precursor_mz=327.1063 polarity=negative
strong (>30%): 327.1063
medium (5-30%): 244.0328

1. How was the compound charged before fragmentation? [M-H]-
2. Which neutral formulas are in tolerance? C19H20O3S (+0.8 ppm), C11H24N2O5S2 (+2.8 ppm), C14H15F3N4O2 (-3.5 ppm), C20H13FN4 (+3.5 ppm), C9H21FN6O2S2 (-4.8 ppm); 31 CHNOPSFCl formulas within 5 ppm
3. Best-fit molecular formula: C14H15F3N4O2
4. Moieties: amide, pyrimidine, trifluoromethyl
5. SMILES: Cc1nc(C(=O)Nc2cc(C(C)(C)C)no2)cc(C(F)(F)F)n1
6. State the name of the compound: N-(3-Tert-butyl-1,2-oxazol-5-yl)-2-methyl-6-(trifluoromethyl)pyrimidine-4-carboxamide
7. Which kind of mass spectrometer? Orbitrap ID-X
8. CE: NCE 20
